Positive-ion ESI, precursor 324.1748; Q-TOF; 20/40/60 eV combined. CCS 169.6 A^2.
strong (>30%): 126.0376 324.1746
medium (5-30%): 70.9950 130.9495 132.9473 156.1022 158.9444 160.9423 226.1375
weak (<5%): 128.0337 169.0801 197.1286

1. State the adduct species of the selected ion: [M+H]+
2. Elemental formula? C16H25N3O2S
3. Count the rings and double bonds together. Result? 6
4. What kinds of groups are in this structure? amide; tertiary amine; thiazole
5. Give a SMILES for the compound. CCc1nc(CN2CCCN(C(=O)C3CCOC3)CC2)cs1
